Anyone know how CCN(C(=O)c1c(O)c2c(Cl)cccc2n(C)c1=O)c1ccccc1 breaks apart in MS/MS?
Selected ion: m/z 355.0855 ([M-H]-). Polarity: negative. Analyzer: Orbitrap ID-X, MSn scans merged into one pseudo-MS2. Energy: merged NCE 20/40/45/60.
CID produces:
mass: 65.0394 y: 3
mass: 92.0503 y: 63
mass: 93.0343 y: 22
mass: 116.0503 y: 23
mass: 118.0659 y: 63
mass: 120.0814 y: 83
mass: 355.0843 y: 100
